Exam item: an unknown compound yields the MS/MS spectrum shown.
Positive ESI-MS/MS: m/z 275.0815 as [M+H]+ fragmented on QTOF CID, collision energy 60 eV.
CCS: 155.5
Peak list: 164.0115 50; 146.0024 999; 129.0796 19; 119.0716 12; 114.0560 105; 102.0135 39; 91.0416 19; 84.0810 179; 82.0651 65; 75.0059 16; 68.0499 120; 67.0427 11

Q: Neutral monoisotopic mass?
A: 274.0736
Q: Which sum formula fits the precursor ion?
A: C9H15N4O4S+
Q: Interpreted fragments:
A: 146.0024 C3H4N3O2S+; 84.0810 C5H10N+; 68.0499 C4H6N+
Q: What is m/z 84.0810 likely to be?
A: C5H10N+
Q: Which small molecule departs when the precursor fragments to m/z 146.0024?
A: C6H11NO2
Q: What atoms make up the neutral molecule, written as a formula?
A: C9H14N4O4S
Q: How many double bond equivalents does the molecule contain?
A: 5
Q: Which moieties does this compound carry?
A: carboxylic acid; sulfonamide
Q: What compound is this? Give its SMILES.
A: Cn1ncc(S(=O)(=O)N(CC(=O)O)CC2CC2)n1
Q: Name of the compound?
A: 2-[N-(cyclopropylmethyl)-2-methyl-2H-1,2,3-triazole-4-sulfonamido]acetic acid
